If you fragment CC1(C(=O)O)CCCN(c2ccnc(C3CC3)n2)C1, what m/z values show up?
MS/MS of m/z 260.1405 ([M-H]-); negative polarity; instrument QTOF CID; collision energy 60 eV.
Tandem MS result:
134.0718: 999 "C7H8N3-"
134.0762: 153
66.0344: 117 "C4H4N-"
65.0133: 114
